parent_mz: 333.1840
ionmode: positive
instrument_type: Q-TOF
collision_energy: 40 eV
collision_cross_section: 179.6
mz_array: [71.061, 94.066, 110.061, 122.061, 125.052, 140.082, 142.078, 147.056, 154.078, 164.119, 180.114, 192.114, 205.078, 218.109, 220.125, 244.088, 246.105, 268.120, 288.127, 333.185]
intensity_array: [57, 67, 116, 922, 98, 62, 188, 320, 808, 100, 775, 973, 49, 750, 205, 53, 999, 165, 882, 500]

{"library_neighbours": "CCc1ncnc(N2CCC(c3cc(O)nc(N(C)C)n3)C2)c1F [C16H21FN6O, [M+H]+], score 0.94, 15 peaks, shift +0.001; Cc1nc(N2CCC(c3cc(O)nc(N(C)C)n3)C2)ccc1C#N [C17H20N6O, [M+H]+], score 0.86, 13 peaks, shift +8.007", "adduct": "[M+H]+", "formula": "C16H21FN6O", "precursor_ion": "C16H22FN6O+", "groups": "pyrrolidine, pyrimidine, aryl fluoride", "smiles": "Cc1nc(C)c(F)c(N2CCC(c3cc(O)nc(N(C)C)n3)C2)n1"}
